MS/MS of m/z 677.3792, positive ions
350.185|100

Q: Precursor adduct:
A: [2M+Na]+
Q: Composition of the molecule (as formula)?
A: C19H25N3O2
Q: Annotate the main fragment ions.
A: 350.185 C19H25N3NaO2+
Q: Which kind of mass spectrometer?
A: Bruker timsTOF Pro 2
Q: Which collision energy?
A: 20/40/60 eV combined
Q: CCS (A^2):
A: 263.1
